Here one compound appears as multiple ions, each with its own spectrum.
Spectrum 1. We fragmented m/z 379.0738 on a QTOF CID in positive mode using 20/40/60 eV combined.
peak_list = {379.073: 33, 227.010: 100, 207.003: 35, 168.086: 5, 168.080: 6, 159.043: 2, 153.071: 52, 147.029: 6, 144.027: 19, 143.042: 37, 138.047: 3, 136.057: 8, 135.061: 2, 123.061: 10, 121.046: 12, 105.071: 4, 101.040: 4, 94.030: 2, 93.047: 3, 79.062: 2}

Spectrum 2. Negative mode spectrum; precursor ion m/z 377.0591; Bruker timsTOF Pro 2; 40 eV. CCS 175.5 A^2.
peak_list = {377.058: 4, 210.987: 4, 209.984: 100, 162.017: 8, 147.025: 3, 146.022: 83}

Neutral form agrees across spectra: 378.0665 from 379.0738 as [M+H]+; 378.0664 from 377.0591 as [M-H]-.
Formula: C15H14F4N2O3S
Fragments: from the [M-H]- precursor, 209.984 C6H3F3NO2S-, 146.022 C6H3F3N-
Smiles: COCC(NS(=O)(=O)c1ccc(C(F)(F)F)nc1)c1ccc(F)cc1
Name: N-[1-(4-fluorophenyl)-2-methoxyethyl]-6-(trifluoromethyl)pyridine-3-sulfonamide
